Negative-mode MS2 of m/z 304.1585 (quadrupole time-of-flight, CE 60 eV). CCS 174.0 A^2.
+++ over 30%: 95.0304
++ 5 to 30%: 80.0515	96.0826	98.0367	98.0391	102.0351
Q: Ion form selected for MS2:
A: [M-H]-
Q: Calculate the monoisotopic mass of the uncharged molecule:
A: 305.1652
Q: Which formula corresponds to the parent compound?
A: C15H20FN5O
Q: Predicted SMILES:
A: CC(C)(C)CC(NC(=O)Cn1cnnn1)c1ccc(F)cc1
Q: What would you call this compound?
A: N-[1-(4-fluorophenyl)-3,3-dimethylbutyl]-2-(1H-1,2,3,4-tetrazol-1-yl)acetamide
